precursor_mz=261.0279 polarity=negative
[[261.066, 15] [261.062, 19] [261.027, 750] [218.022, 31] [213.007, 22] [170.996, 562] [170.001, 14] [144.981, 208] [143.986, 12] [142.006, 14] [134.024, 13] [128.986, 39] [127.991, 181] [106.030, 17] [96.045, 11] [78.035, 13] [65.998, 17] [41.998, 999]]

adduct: [M-H]-
candidate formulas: C8H11N2O6P (-1.1 ppm), C9H11ClN2O5 (-1.8 ppm), C10H12ClFN2OS (+3.4 ppm); 19 CHNOPSFCl formulas within 5 ppm
formula: C9H11ClN2O5
precursor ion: C9H10ClN2O5-
smiles: O=c1[nH]c(=O)n(C2CC(O)C(CO)O2)cc1Cl
name: 5-Chloro-2'-deoxyuridine
instrument: Orbitrap ID-X, MSn scans merged into one pseudo-MS2
collision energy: NCE 20/30/40/60 merged
